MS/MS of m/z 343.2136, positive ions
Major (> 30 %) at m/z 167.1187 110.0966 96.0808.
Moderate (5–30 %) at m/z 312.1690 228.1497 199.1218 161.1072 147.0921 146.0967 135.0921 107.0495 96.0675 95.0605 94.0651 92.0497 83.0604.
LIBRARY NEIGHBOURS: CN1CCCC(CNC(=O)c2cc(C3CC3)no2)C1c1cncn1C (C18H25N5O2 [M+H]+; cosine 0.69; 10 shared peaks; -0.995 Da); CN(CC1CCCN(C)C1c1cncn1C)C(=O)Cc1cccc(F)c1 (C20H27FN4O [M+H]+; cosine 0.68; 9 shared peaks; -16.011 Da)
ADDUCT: [M+H]+
NEUTRAL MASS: 342.2056
FORMULA: C19H26N4O2
GROUPS: amide; tertiary amine; benzene ring; piperidine; imidazole
SMILES: c1(C2C(CNC(=O)COc3ccccc3)CCCN2C)cncn1C
NAME: N-{[(2R,3S)-1-methyl-2-(1-methyl-1H-imidazol-5-yl)piperidin-3-yl]methyl}-2-phenoxyacetamide
INSTRUMENT: Bruker timsTOF Pro 2
COLLISION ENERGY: 40 eV
CCS: 183.2
